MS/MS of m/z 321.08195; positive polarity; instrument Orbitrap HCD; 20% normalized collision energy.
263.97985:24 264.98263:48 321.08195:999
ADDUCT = [M+H]+
FORMULA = C14H10F6N2
